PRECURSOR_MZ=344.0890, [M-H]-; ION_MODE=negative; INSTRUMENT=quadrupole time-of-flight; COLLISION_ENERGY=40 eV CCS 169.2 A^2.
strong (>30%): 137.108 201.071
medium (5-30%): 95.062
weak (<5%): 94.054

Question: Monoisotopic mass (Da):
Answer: 345.0959
Question: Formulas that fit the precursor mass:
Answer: C14H17F2N3O3S (+1.2 ppm), C10H16N7O5P (+3.5 ppm), C14H20FN3O2S2 (-5.3 ppm), C10H19ClF2N5O2P (+8.6 ppm); 83 CHNOPSFCl formulas within 10 ppm
Question: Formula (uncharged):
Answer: C14H17F2N3O3S
Question: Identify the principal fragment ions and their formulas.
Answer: 201.071 C8H13N2O2S-; 137.108 C8H13N2-
Question: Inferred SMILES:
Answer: CC(C)n1nc(C)c(S(=O)(=O)Nc2c(O)cc(F)cc2F)c1C
Question: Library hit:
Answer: N-(2,4-difluoro-6-hydroxyphenyl)-3,5-dimethyl-1-(propan-2-yl)-1H-pyrazole-4-sulfonamide
